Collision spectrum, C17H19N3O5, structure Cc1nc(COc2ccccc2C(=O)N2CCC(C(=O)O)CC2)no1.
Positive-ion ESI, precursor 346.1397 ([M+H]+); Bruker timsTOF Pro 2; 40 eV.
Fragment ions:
**+++ (above 30% of base peak)** 121.029 [C7H5O2+]; 217.062 [C11H9N2O3+]
**++ (5-30%)** 175.051 [C9H7N2O2+]
**+ (below 5%)** 97.040 [C4H5N2O+]; 120.022; 147.056 [C8H7N2O+]
